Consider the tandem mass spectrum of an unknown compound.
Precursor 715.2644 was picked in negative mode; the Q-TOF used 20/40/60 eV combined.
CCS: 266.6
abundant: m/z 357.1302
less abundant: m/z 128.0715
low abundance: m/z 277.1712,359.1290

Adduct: [2M-H]-
Formula: C16H23FN2O4S
Smiles: CCC(Cc1ccc(F)cc1)NS(=O)(=O)N1CCC(C(=O)O)CC1
